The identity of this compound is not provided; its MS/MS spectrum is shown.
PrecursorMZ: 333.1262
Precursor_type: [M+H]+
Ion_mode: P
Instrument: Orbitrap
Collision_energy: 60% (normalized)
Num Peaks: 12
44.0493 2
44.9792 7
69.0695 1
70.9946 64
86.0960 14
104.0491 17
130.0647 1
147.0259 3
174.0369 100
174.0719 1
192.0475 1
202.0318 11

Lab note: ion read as [M+H]+, so M = 333.1262 - 1.0073 = 332.1189 Da.
Note: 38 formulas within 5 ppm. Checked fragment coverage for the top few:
C11H21N6O2PS +1.5 ppm, 95%
C17H20N2O3S -1.6 ppm, 100%
C8H22FN6O3PS -2.0 ppm, 92%
C10H17FN8O2S +3.0 ppm, 100%
Rather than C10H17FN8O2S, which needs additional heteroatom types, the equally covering C17H20N2O3S is selected (-1.6 ppm, RDBE 9).
My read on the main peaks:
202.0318 C11H8NOS+, loss of C6H13NO2
174.0369 C10H8NS+, loss of C7H13NO3
104.0491 C7H6N+, loss of C10H15NO3S
86.0960 C5H12N+, loss of C12H9NO3S; leucine/isoleucine immonium
Candidate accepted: OC(=O)C(CC(C)C)NC(=O)Cc1csc(-c2ccccc2)n1, C17H20N2O3S.
